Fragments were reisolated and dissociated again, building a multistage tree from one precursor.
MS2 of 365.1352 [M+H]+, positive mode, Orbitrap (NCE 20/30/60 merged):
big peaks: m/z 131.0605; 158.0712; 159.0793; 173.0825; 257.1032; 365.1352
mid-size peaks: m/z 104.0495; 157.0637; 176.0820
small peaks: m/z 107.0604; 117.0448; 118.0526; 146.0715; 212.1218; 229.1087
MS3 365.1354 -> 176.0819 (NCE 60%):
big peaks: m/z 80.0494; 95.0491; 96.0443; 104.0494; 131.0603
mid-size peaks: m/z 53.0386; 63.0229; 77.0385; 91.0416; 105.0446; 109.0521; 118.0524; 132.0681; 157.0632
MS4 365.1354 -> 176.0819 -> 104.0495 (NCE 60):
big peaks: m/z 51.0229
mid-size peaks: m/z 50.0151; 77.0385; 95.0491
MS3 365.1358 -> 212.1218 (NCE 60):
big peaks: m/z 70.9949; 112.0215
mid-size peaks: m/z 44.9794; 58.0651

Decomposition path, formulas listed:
C18H17N6O3+ -(C9H7N3O2)-> C9H10N3O+
{"formula": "C18H16N6O3", "smiles": "O=C(CCc1nc(-c2ccco2)no1)NCc1ccnc(-n2ccnc2)c1"}
